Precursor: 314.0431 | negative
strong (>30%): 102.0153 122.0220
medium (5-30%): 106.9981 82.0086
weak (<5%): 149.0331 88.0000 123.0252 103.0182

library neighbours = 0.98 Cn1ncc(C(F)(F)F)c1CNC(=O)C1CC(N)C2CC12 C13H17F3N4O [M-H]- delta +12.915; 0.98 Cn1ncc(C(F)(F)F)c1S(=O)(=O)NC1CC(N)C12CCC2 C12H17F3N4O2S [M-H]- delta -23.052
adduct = [M-H]-
neutral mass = 315.0501
formula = C9H12F3N3O4S
rdbe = 4
smiles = CC(C(=O)O)N(C)S(=O)(=O)c1c(C(F)(F)F)cnn1C
instrument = Bruker timsTOF Pro 2
collision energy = 60 eV
ccs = 166.6
